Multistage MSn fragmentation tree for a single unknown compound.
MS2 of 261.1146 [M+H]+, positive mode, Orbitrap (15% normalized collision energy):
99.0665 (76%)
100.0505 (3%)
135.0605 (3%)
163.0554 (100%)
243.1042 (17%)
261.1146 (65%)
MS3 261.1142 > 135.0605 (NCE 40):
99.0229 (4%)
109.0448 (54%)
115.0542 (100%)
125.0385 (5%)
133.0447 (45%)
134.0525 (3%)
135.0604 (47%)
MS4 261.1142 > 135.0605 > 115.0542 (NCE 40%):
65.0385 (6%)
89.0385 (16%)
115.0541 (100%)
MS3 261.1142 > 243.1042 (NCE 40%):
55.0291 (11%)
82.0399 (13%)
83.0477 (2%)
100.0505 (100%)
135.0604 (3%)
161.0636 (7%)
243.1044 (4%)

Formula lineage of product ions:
C13H14FN4O+ -(C4H6N4O)-> C9H8F+ -(FH)-> C9H7+
C13H14FN4O+ -(H2O)-> C13H12FN4+
Q: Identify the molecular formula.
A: C13H13FN4O
Q: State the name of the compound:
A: (1R,2R)-2-(4-fluorophenyl)-N-[(4H-1,2,4-triazol-3-yl)methyl]cyclopropane-1-carboxamide
Q: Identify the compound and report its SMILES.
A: O=C(NCc1ncn[nH]1)C1CC1c1ccc(F)cc1
